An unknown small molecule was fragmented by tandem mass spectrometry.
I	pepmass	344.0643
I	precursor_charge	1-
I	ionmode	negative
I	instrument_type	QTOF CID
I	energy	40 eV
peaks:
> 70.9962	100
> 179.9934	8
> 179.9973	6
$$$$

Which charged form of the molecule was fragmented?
[M-H]-
What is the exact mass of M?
345.0718
From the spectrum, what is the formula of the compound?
C15H15N5OS2
Top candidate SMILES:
Cc1nc(-c2ccsc2)sc1C(=O)NCCNc1ncccn1
